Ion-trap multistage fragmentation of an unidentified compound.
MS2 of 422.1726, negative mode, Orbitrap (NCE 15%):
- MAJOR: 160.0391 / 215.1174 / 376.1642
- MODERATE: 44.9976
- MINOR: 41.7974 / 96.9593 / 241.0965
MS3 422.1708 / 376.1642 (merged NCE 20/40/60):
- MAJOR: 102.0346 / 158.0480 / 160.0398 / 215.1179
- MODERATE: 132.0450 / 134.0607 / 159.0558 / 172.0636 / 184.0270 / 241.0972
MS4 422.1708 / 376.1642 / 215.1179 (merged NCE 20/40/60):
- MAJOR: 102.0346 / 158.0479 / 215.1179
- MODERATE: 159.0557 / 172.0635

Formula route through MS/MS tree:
C23H24N3O5-, minus CH2O2 gives C22H22N3O3-, minus C9H7NO2 gives C13H15N2O-
{"adduct": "[M+HCOO]-", "formula": "C22H23N3O3", "name": "EiM08-38448", "smiles": "CC(C)Cn1nc(CC(=O)NCC(=O)c2ccccc2)c2ccccc2c1=O"}
